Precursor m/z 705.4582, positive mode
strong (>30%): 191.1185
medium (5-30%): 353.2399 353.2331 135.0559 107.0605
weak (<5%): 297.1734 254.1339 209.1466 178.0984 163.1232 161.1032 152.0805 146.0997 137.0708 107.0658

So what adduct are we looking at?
[2M+H]+
Which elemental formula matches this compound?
C21H28N4O
Which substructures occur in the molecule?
amide; aniline nitrogen; benzene ring; pyrazole
Proposed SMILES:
CCC(C)n1ncc(C(=O)N2CCN(C)c3ccccc3C2)c1C1CC1
Instrument:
Bruker timsTOF Pro 2
Energy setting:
60 eV
Collision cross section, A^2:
265.0
